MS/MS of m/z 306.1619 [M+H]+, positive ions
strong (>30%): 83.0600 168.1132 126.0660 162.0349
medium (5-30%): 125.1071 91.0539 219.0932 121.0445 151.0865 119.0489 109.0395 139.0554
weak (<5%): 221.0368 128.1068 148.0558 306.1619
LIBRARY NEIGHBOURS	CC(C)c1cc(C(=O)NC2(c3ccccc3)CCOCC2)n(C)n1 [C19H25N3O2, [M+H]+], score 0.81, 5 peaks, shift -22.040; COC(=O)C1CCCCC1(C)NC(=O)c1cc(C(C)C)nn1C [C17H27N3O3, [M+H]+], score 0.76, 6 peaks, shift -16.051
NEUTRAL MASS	305.1540
CANDIDATE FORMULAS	C11H23F4N3S (-0.8 ppm), C13H21F2N3O3 (-1.6 ppm), C16H20FN3O2 (+2.2 ppm); 12 CHNOPSFCl formulas within 5 ppm
FORMULA	C16H20FN3O2
SMILES	Cn1nc(C(C)C)cc1C(=O)NC(CO)c1ccc(F)cc1
INSTRUMENT	Orbitrap ID-X
COLLISION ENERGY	NCE 45
